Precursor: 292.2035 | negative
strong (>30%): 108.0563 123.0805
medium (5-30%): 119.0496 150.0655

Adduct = [M-H]-
Neutral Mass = 293.2103
Candidate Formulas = C9H27N9S (-0.8 ppm), C16H27N3O2 (+1.5 ppm), C13H28FN3O3 (-2.4 ppm), C14H32NO3P (-4.1 ppm), C11H28ClN7 (+4.5 ppm); 9 CHNOPSFCl formulas within 10 ppm
Formula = C16H27N3O2
Fragments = 150.0655 C7H8N3O-
Groups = amide; alcohol; pyrazole
Name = 2-cyclobutyl-2-hydroxy-N-[1-(2-methylpropyl)-5-(propan-2-yl)-1H-pyrazol-4-yl]acetamide
Smiles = CC(C)Cn1ncc(NC(=O)C(O)C2CCC2)c1C(C)C
Instrument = Bruker timsTOF Pro 2
Collision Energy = 60 eV
Ccs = 178.6
